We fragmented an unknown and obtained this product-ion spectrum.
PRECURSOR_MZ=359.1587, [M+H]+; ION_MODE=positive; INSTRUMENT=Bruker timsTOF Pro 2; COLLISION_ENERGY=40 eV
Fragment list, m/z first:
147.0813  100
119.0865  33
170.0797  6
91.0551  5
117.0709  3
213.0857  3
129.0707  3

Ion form [M+H]+; neutral M computed as 359.1587 - 1.0073 = 358.1514.
Candidate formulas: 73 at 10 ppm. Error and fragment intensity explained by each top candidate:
C12H19FN8O4 +0.3 ppm, 100%
C17H21F3N2O3 +2.8 ppm, 100%
C15H18N8O3 +3.5 ppm, 100%
C19H22N2O5 -4.0 ppm, 100%
Fragments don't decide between C17H21F3N2O3 and C15H18N8O3 here. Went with C17H21F3N2O3 (+2.8 ppm, RDBE 7).
Fragment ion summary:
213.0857 C7H12F3N2O2+, loss of C10H10O
170.0797 C6H11F3NO+, loss of C11H11NO2
117.0709 C6H10FO+, loss of C11H12F2N2O2
Fragmentation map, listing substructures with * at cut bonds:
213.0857 *NC(=O)N1CCOC(C(F)(F)F)C1C
170.0797 *N1CCOC(C(F)(F)F)C1C
Hence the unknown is Cc1cccc2c1OCCC2NC(=O)N1CCOC(C(F)(F)F)C1C, corresponding to C17H21F3N2O3.
